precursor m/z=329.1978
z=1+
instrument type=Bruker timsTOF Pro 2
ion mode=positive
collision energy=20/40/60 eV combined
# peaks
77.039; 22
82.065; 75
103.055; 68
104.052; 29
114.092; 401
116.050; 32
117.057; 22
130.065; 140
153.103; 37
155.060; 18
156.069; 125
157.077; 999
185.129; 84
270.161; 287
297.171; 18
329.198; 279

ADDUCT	[M+H]+
FORMULA	C18H24N4O2
SMILES	CNC(=O)C1(COC)CCCN1Cc1nccn1-c1ccccc1
